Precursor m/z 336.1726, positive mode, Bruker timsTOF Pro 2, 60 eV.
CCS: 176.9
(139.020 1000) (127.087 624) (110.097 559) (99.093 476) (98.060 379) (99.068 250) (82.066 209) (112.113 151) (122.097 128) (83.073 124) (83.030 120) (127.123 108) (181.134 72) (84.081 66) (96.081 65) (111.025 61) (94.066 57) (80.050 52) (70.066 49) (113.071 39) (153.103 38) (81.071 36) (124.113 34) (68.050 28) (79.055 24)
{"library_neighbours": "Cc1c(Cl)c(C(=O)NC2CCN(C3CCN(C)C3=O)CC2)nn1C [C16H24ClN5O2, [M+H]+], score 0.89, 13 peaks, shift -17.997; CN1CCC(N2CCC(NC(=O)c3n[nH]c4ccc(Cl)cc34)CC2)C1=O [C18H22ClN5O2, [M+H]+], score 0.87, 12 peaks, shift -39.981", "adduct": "[M+H]+", "candidate_formulas": "C17H22FN3O3 (+2.4 ppm), C14H27Cl2N5 (+2.9 ppm), C10H25N9S2 (-6.3 ppm), C12H20F3N7O (-8.4 ppm), C15H21F4N3O (+9.7 ppm); 37 CHNOPSFCl formulas within 10 ppm", "formula": "C17H22FN3O3", "precursor_ion": "C17H23FN3O3+", "fragments": "139.020 C7H4FO2+, 127.087 C6H11N2O+, 112.113 C7H14N+, 110.097 C7H12N+, 99.093 C5H11N2+, 99.068 C5H9NO+, 98.060 C5H8NO+, 82.066 C5H8N+", "smiles": "CN1CCC(N2CCC(NC(=O)c3c(O)cccc3F)CC2)C1=O"}
